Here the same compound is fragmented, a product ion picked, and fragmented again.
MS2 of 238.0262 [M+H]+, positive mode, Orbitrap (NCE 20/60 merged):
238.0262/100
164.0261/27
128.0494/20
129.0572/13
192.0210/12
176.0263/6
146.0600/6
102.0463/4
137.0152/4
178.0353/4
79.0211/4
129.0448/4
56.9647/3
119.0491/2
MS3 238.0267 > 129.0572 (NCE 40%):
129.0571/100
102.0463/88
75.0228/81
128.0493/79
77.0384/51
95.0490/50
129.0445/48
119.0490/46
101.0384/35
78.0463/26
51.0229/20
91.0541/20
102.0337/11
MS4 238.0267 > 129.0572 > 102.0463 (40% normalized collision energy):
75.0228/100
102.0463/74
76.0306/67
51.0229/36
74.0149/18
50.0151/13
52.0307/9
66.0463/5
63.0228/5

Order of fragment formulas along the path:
C11H9ClNO3+ -(C2H2ClO3)-> C9H7N+ -(CHN)-> C8H6+
formula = C11H8ClNO3
smiles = c1cc2c(cc1Cl)c(=O)c(C(=O)O)cn2C
